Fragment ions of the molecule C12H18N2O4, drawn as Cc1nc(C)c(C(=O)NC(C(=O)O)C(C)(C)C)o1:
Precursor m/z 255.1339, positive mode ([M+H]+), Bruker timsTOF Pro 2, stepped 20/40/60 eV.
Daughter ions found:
dominant [above 30% of base peak]: 255.134 [C12H19N2O4+]	209.129 [C11H17N2O2+] | intermediate [5-30%]: 189.103 [C11H13N2O+]	124.040 [C6H6NO2+]	98.061 [C5H8NO+]	97.053 [C5H7NO+]	96.045 [C5H6NO+]	86.097 [C5H12N+]
Collision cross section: 165.6
